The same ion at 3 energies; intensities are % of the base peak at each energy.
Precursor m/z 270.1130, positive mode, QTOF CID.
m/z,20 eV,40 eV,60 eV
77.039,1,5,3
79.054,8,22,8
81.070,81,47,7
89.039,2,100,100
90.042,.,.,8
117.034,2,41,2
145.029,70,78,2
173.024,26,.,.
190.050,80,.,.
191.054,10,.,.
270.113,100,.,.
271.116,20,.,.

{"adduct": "[M+H-CH3OH]+", "formula": "C17H19NO4", "smiles": "COC1(C(C)NC(=O)c2cc3ccccc3c(=O)o2)CCC1", "name": "N-[1-(1-methoxycyclobutyl)ethyl]-1-oxo-1H-isochromene-3-carboxamide"}
